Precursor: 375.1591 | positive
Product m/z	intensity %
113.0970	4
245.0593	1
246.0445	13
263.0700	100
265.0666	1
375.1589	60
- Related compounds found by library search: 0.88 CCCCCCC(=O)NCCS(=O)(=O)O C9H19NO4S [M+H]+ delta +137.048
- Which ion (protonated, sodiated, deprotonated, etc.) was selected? [M+H]+
- Identify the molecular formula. C19H23ClN4O2
- What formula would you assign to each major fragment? 263.0700 C12H12ClN4O+; 246.0445 C12H9ClN3O+; 113.0970 C7H13O+
- Give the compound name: 1-(2-chlorophenyl)-5-cyclopropyl-N-(3-propyloxolan-3-yl)-1H-1,2,4-triazole-3-carboxamide
- Any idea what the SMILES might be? CCCC1(NC(=O)c2nc(C3CC3)n(-c3ccccc3Cl)n2)CCOC1
- MS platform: Bruker timsTOF Pro 2
- Energy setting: 20 eV
- Collision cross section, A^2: 192.6
